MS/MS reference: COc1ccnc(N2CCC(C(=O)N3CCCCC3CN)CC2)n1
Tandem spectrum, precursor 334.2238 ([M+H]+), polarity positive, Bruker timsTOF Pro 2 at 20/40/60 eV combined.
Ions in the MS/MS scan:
# > 30 %
334.2252
# 5–30 %
192.1142; 138.0671; 220.1091; 317.2003; 316.2145; 164.0829; 109.0403
